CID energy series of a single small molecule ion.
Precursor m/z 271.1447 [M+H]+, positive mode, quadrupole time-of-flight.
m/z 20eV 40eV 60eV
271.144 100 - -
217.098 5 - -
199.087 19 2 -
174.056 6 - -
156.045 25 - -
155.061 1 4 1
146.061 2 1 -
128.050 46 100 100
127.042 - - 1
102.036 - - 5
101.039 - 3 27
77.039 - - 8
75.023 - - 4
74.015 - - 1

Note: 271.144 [C16H19N2O2+] is the top peak at low CE, replaced by 128.050 [C9H6N+] once the energy is high.
1. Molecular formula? C16H18N2O2
2. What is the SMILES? CCC1COCCN1C(=O)c1nccc2ccccc12
